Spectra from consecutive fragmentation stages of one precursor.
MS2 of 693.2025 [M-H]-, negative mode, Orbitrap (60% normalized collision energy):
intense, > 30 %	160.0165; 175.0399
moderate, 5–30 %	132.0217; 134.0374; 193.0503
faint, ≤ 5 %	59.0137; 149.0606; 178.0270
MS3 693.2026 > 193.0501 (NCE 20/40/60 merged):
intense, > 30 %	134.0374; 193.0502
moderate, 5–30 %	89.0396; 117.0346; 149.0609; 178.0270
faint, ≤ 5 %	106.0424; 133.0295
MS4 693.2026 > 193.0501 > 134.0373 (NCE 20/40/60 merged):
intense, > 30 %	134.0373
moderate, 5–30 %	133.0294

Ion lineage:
C32H37O17- -(C22H28O13)-> C10H9O4- -(C2H3O2)-> C8H6O2-
FORMULA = C32H38O17
CLASS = Cinnamic acids and derivatives / Hydroxycinnamic acids and derivatives
NP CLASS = Shikimates and Phenylpropanoids; Phenylpropanoids (C6-C3)
NAME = helonioside A
SMILES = COc1cc(C=CC(=O)OCC2OC(CO)(OC3OC(CO)C(O)C(O)C3O)C(OC(=O)C=Cc3ccc(O)c(OC)c3)C2O)ccc1O
MAIN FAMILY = Smilacaceae
